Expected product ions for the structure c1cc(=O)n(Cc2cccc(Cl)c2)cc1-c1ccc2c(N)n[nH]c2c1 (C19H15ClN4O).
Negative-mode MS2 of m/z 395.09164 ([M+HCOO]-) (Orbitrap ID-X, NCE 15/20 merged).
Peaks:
INTENSE (30-100%)	349.08418
MODERATE (5-30%)	44.99767 / 359.02094
